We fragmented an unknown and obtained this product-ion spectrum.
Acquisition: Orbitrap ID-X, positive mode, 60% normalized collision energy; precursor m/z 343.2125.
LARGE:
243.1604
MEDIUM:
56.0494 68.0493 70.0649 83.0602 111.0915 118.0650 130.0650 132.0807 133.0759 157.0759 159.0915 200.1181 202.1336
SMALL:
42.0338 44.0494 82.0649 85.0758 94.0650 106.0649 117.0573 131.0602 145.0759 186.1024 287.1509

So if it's [M+H]+, the molecule itself is 343.2125 - 1.0073 = 342.2052 Da.
5 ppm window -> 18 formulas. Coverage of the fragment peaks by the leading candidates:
C19H26N4O2 -1.0 ppm, 99%
C10H28FN8O2P -1.4 ppm, 71%
C12H26N10S -3.0 ppm, 52%
C12H23FN10O +3.5 ppm, 92%
Fragment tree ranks C19H26N4O2 first (-1.0 ppm, RDBE 9).
Fragment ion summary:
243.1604 C14H19N4+, loss of C5H8O2 (Boc group as isobutene + CO2)
200.1181 C12H14N3+, loss of C7H13NO2
159.0915 C10H11N2+, loss of C9H16N2O2
133.0759 C8H9N2+, loss of C11H18N2O2
118.0650 C8H8N+, loss of C11H19N3O2
111.0915 C6H11N2+, loss of C13H16N2O2
70.0649 C4H8N+, loss of C15H19N3O2
68.0493 C4H6N+, loss of C15H21N3O2
56.0494 C3H6N+, loss of C16H21N3O2
Pieces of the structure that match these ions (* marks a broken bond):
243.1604 *N1CCN(c2cc(C)nn2-c2ccccc2)CC1
159.0915 *c1cc(C)nn1-c1ccccc1
The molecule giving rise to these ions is Cc1cc(N2CCN(C(=O)OC(C)(C)C)CC2)n(-c2ccccc2)n1 (C19H26N4O2).
